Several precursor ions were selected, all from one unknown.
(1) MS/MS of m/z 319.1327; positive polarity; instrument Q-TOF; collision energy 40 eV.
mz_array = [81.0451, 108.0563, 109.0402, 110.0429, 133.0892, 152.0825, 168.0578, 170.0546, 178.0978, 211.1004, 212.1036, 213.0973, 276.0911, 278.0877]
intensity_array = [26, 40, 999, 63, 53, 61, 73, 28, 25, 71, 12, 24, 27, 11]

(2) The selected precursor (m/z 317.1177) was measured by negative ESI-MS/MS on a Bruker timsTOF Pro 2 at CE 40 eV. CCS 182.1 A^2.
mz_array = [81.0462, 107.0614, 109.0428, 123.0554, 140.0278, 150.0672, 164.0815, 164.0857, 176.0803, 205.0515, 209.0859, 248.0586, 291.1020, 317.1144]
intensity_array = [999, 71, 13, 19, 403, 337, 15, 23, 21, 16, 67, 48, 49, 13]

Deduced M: 318.1254 from 319.1327 as [M+H]+, 318.1250 from 317.1177 as [M-H]-.
{"formula": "C16H19ClN4O", "fragments": "from the [M-H]- precursor, 291.1020 C14H16ClN4O-; 209.0859 C11H14ClN2-; 150.0672 C7H8N3O-; 140.0278 C7H7ClN-; 81.0462 C4H5N2-", "smiles": "Cc1[nH]cnc1C(=O)N1CCN(c2cccc(Cl)c2C)CC1", "name": "1-(3-chloro-2-methylphenyl)-4-(5-methyl-1H-imidazole-4-carbonyl)piperazine"}
